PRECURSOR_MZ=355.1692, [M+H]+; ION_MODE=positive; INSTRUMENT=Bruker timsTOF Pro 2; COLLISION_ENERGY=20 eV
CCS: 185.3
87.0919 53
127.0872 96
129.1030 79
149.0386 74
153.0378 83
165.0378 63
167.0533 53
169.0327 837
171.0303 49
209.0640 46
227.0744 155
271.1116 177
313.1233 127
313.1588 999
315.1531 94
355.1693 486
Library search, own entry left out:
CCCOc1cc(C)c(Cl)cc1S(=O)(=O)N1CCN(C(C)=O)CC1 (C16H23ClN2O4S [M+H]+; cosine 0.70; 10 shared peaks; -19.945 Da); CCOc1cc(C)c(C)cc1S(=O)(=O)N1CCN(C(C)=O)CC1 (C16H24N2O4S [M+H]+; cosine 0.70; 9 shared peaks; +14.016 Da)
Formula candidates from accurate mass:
C14H27FN2O5S (-1.5 ppm), C17H26N2O4S (+1.7 ppm), C12H24ClF5N4 (+2.7 ppm), C10H23FN8O3S (+6.0 ppm), C16H29Cl2FN2O (-6.1 ppm); 62 CHNOPSFCl formulas within 10 ppm
Neutral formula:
C17H26N2O4S
Which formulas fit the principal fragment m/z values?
313.1588 C15H25N2O3S+; 271.1116 C12H19N2O3S+; 169.0327 C8H9O2S+
Molecular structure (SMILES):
CCCOc1cc(C)c(C)cc1S(=O)(=O)N1CCN(C(C)=O)CC1
